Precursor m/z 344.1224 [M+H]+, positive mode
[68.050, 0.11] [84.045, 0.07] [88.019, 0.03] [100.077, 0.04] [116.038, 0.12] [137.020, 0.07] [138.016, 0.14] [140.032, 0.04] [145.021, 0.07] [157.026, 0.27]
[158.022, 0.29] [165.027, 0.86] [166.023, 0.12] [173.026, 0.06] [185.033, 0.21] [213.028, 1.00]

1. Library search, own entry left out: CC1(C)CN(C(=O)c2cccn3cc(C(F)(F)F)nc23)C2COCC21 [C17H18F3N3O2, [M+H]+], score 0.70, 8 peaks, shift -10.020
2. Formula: C15H16F3N3O3
3. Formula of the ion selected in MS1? C15H17F3N3O3+
4. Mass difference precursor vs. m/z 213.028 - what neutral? C6H13NO2
5. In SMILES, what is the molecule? COC1CN(C(=O)c2n[nH]c3ccc(C(F)(F)F)cc23)CC1OC
6. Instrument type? Bruker timsTOF Pro 2
7. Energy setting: 60 eV
8. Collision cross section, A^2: 174.1
